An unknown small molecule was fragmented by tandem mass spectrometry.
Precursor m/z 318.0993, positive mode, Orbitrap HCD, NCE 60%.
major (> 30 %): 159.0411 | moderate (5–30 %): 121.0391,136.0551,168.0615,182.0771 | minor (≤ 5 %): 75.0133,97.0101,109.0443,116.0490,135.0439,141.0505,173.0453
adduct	[M+H]+
formula	C12H14F3N5S
smiles	Cn1nnnc1SCCNCc1ccccc1C(F)(F)F
